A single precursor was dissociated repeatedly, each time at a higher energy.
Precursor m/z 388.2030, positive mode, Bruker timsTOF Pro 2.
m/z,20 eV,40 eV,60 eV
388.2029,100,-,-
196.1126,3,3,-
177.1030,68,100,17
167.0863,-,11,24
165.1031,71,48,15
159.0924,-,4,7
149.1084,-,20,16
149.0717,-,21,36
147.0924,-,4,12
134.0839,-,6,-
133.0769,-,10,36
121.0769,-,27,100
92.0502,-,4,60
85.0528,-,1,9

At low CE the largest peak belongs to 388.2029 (C24H26N3O2+); by high CE, 121.0769 (C7H9N2+) is largest.
Which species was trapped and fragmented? [M+H]+. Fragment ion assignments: 177.1030 C10H13N2O+; 167.0863 C13H11+; 165.1031 C9H13N2O+; 149.1084 C9H13N2+; 149.0717 C8H9N2O+; 147.0924 C9H11N2+; 133.0769 C8H9N2+; 121.0769 C7H9N2+. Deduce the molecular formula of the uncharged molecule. C24H25N3O2. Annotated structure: O=C(Cc1ccc(-c2ccccc2)cc1)NCc1cccnc1N1CCOCC1.
